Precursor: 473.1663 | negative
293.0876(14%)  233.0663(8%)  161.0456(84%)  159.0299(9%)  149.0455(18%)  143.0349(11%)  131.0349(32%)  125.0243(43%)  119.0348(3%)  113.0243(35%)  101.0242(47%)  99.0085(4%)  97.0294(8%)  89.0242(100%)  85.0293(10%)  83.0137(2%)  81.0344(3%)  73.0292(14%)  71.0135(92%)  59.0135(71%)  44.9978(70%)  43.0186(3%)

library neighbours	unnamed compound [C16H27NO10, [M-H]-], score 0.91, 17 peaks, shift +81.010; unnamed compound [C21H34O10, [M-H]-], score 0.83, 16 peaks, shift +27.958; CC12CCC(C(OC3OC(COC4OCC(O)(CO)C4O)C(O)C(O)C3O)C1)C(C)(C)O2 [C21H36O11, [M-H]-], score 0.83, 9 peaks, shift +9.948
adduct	[M+HCOO]-
formula	C20H28O10
diagnostic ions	113.0243 = hexuronic-acid or hexose ring fragment; 59.0135 = acetate or sugar cross-ring ion
smiles	OCC1OC(OCC2OC(OCC=Cc3ccccc3)C(O)C(O)C2O)C(O)C1O
name	Rosarin
reported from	Rhodiola rosea, Rhodiola sachalinensis, Rhodiola crenulata, Juniperus phoenicea, among others
instrument	Orbitrap ID-X
collision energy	NCE 30%
